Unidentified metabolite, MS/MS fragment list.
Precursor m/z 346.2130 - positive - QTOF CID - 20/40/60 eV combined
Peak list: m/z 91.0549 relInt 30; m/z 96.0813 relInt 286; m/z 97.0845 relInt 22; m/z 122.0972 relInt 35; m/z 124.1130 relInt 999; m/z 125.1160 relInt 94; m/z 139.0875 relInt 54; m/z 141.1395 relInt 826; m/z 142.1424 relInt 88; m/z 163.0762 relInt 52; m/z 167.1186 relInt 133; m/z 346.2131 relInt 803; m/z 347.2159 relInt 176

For [M+H]+ the neutral molecule weighs 346.2130 - 1.0073 = 345.2057.
Taking C19H27N3O3 from the 27 candidates at 10 ppm (+1.4 ppm error, RDBE 8).
Here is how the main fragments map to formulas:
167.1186 C9H15N2O+, loss of C10H13NO2
163.0762 C10H11O2+, loss of C9H17N3O
141.1395 C8H17N2+, loss of C11H11NO3
139.0875 C7H11N2O+, loss of C12H17NO2
124.1130 C8H14N+, loss of C11H14N2O3
122.0972 C8H12N+, loss of C11H16N2O3
96.0813 C6H10N+, loss of C13H18N2O3
Fragment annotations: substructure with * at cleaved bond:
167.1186 *C(=O)NC1CCN2CCCCC12
163.0762 *CCc1ccc2c(c1)OCCO2
141.1395 *NC1CCN2CCCCC12
124.1130 *C1CCN2CCCCC12
Annotation: O=C(NCCc1ccc2c(c1)OCCO2)NC1CCN2CCCCC12, C19H27N3O3
Why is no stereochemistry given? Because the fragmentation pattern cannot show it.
